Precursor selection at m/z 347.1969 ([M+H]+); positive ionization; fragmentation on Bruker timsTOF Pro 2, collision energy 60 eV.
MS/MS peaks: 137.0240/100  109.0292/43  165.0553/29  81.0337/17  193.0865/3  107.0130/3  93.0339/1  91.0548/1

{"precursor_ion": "C19H27N2O4+", "fragments": "165.0553 C9H9O3+; 81.0337 C5H5O+", "formula": "C19H26N2O4", "rdbe": "8", "smiles": "CCOc1ccc(C(=O)NC2C3CCC(C3)C2C(N)=O)cc1OCC", "name": "3-(3,4-diethoxybenzamido)bicyclo[2.2.1]heptane-2-carboxamide"}
